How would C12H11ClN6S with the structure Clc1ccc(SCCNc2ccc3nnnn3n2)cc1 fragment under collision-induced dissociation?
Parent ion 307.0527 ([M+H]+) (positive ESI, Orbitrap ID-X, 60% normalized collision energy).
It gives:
strong (>30%): 142.9712 [C6H4ClS+]
medium (5-30%): 54.0335 136.0337 [C8H8S+] 108.0024 [C6H4S+]
weak (<5%): 120.0552 171.0027 [C8H8ClS+] 80.0490 135.0258 [C8H7S+] 107.0599 79.0287
